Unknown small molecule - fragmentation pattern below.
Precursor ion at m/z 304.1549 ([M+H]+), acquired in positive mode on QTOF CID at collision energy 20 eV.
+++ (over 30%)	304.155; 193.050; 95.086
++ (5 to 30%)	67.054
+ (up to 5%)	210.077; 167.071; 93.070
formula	C17H21NO4
smiles	COc1cc(C(=O)NC(C2CC2)C2CC2)cc2c1OCCO2
